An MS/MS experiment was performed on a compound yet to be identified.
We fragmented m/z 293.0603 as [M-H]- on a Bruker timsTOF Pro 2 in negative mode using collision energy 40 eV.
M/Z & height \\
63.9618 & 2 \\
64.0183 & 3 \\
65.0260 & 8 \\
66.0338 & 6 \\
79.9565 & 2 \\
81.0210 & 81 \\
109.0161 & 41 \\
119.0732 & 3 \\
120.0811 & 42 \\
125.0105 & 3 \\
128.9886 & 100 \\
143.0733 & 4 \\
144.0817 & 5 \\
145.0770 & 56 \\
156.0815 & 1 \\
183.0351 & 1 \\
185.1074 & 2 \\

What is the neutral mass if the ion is [M-H]-? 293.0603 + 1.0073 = 294.0676 Da.
formula_candidates=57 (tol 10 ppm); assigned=C13H14N2O4S; error=+0.5 ppm; rdbe=8
Observed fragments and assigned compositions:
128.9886 C4H3NO2S-, loss of C9H10NO2
120.0811 C8H10N-, loss of C5H3NO4S
109.0161 C5H3NO2-, loss of C8H10NO2S
66.0338 C4H4N-, loss of C9H9NO4S
Portions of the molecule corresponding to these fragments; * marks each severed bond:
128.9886 *c1cc(S(*)(=O)=O)c[nH]1
120.0811 *Nc1cc(C)ccc1C
109.0161 *c1c[nH]c(C(=O)O)c1
66.0338 *c1c[nH]c(*)c1
This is 4-[(2,5-dimethylphenyl)sulfamoyl]-1H-pyrrole-2-carboxylic acid (C13H14N2O4S): c1cc(C)cc(NS(=O)(=O)c2c[nH]c(C(=O)O)c2)c1C
